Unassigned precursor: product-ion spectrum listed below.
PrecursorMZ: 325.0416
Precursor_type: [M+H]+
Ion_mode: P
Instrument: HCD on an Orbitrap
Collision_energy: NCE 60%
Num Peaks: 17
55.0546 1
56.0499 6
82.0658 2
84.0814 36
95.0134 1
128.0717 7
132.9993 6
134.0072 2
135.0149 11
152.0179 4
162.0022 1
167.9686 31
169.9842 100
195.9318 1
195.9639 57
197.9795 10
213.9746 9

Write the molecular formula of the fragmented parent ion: C14H14ClN2O3S+
Interpret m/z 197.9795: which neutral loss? C6H9NO2
Give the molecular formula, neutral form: C14H13ClN2O3S
How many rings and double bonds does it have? 9
Notes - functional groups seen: carboxylic acid; amide; pyridine; piperidine; thiophene; aryl chloride
Annotated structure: O=C(O)C1CCCCN1C(=O)c1sc2ncccc2c1Cl
